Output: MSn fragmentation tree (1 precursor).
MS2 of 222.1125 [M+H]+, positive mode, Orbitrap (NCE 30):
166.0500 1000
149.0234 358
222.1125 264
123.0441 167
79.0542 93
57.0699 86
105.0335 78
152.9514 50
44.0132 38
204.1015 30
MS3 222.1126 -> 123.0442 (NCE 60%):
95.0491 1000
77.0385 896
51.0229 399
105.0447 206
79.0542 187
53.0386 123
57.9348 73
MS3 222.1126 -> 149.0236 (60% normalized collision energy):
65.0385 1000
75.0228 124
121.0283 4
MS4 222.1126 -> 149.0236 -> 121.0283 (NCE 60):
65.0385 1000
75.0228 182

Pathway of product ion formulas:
C12H16NO3+ -(C5H9NO)-> C7H7O2+
C12H16NO3+ -(C4H11N)-> C8H5O3+ -(CO)-> C7H5O2+
Molecular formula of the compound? C12H15NO3
Structure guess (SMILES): c1(C(=O)O)ccc(C(=O)NC(C)(C)C)cc1
